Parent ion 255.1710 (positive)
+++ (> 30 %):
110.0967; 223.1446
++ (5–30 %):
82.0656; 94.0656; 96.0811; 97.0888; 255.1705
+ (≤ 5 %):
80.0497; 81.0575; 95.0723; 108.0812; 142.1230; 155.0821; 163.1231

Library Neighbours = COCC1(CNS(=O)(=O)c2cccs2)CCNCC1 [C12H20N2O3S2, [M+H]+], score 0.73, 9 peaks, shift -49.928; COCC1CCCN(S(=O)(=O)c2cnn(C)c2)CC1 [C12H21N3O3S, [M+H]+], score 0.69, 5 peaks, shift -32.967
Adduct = [M+H]+
Formula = C13H22N2O3
Fragments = 223.1446 C12H19N2O2+, 110.0967 C7H12N+, 97.0888 C6H11N+, 96.0811 C6H10N+, 95.0723 C6H9N+, 94.0656 C6H8N+, 82.0656 C5H8N+
Neutral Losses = CH4O (methanol) to 223.1446
Rdbe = 4
Smiles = COCc1cc(CN2CCCC(C)(OC)C2)no1
Name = 3-methoxy-1-{[5-(methoxymethyl)-1,2-oxazol-3-yl]methyl}-3-methylpiperidine
Instrument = Bruker timsTOF Pro 2
Collision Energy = 20/40/60 eV combined
Ccs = 161.3
